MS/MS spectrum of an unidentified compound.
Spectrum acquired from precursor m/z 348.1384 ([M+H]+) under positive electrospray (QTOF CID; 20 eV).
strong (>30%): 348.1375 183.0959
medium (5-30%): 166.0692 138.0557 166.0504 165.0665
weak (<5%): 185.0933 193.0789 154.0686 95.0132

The [M+H]+ assignment implies a neutral mass of 348.1384 - 1.0073 = 347.1311 Da.
formula_candidates=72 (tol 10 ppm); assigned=C17H21N3O3S; error=+2.2 ppm; rdbe=9
Explaining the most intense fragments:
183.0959 C9H15N2S+, loss of C8H7NO3
166.0692 C9H12NS+, loss of C8H10N2O3
166.0504 C8H8NO3+, loss of C9H14N2S
165.0665 C8H9N2O2+, loss of C9H13NOS
138.0557 C7H8NO2+, loss of C10H14N2OS
Here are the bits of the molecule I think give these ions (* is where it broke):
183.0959 *NCCc1nc2c(s1)CCCC2
166.0692 *CCc1nc2c(s1)CCCC2
166.0504 *C(=O)C(C)NC(=O)c1ccoc1
138.0557 *C(C)NC(=O)c1ccoc1
Formula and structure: C17H21N3O3S; CC(NC(=O)c1ccoc1)C(=O)NCCc1nc2c(s1)CCCC2
